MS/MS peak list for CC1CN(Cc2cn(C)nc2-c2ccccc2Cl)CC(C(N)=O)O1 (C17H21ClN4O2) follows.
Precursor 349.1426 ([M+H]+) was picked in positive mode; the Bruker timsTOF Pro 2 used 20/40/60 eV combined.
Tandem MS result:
128.050(6)
143.073(9)
155.061(10)
164.027(16)
170.084(9)
205.053(100)
CCS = 177.3
